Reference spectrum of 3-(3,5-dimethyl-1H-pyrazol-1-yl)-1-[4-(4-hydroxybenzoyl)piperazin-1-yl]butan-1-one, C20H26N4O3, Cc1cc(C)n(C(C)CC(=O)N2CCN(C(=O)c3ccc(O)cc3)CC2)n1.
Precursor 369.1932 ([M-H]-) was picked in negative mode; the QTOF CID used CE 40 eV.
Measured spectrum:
STRONG (above 30% of base peak):
273.124 [C15H17N2O3-]; 369.193 [C20H25N4O3-]
MEDIUM (5-30%):
95.060 [C5H7N2-]; 153.103 [C8H13N2O-]; 205.098 [C11H13N2O2-]
WEAK (below 5%):
92.025; 93.034 [C6H5O-]; 162.056 [C9H8NO2-]; 203.084
Ion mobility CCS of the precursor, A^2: 224.5
